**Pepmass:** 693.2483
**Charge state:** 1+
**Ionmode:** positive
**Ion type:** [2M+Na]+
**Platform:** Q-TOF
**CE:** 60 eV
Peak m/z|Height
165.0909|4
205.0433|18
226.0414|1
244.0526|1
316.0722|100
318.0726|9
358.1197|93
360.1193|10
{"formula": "C16H21N3O3S", "precursor_ion": "C32H42N6NaO6S2+", "fragments": "358.1197 C16H21N3NaO3S+", "rdbe": "8", "groups": "ester; amide; thiazole", "smiles": "Cc1cc(C(=O)NCCC(=O)OC(C)C)c(C)n1-c1nccs1"}
